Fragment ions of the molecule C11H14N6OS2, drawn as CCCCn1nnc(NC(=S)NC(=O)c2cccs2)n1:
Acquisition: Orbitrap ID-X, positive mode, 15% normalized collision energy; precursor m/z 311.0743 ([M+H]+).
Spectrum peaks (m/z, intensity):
100.075[0.02]
110.990[1.00] C5H3OS+
126.967[0.06]
128.016[0.03] C5H6NOS+
184.065[0.10] C6H10N5S+
311.074[0.13] C11H15N6OS2+
